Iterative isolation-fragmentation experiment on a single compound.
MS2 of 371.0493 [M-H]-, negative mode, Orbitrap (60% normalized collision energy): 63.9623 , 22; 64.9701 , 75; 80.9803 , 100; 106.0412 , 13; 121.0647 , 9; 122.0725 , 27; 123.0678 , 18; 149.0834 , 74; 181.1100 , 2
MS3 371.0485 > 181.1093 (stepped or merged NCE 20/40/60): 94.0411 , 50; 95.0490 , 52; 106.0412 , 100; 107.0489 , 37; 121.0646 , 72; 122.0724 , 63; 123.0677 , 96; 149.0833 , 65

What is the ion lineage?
C13H15N4O5S2- -(C5H2O4S2)-> C8H13N4O-
FORMULA: C13H16N4O5S2
SMILES: COCCn1nnc2c1CCN(S(=O)(=O)c1cc(C(=O)O)cs1)C2
